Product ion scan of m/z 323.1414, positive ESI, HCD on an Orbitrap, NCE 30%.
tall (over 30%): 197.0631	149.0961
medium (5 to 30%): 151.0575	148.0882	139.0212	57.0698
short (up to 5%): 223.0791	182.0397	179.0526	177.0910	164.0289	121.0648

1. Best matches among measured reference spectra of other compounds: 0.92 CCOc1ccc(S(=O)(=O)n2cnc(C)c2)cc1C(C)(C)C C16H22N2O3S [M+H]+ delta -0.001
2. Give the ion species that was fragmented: [M+H]+
3. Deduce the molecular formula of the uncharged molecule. C16H22N2O3S
4. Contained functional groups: benzene ring; pyrazole
5. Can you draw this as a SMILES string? CCOc1ccc(C(C)(C)C)cc1S(=O)(=O)n1ccc(C)n1
